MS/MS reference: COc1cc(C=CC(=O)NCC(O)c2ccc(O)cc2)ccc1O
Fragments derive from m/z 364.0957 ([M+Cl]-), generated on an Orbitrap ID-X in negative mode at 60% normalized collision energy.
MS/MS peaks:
133.029 = 13% [C8H5O2-], 133.053 = 100% [C8H7NO-], 134.037 = 24%, 148.053 = 8%, 160.016 = 24%, 161.024 = 92% [C9H5O3-], 175.040 = 8% [C10H7O3-]
